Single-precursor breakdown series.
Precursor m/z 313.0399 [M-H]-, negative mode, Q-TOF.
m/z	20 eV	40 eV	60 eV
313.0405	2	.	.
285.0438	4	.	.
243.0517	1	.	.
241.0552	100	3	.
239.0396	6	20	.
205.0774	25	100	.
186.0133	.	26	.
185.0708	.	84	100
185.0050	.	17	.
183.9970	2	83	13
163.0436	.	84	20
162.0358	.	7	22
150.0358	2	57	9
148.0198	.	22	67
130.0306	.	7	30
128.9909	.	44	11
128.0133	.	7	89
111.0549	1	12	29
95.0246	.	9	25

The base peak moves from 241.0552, C11H11ClFN2O-, at the lowest energy to 185.0708, C11H9N2O-, at the highest.
1. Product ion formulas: 241.0552 C11H11ClFN2O-, 239.0396 C11H9ClFN2O-, 205.0774 C11H10FN2O-, 186.0133 C8H6ClFNO-, 185.0708 C11H9N2O-, 183.9970 C8H4ClFNO-, 162.0358 C9H5FNO-, 150.0358 C8H5FNO-
2. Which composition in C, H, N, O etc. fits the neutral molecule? C13H12ClFN2O4
3. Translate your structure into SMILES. O=C(O)C(=O)N1CCN(C(=O)c2ccc(F)c(Cl)c2)CC1
